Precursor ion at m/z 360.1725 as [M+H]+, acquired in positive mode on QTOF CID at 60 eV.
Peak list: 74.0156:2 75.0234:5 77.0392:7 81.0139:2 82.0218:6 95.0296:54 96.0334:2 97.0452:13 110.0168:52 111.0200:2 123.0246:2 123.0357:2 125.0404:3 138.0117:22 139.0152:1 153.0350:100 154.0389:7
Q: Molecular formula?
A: C19H22FN3O3
Q: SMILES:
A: c1cc(OC)c(C(=O)N2CC3CCCC3(c3nnc(CC)o3)C2)cc1F
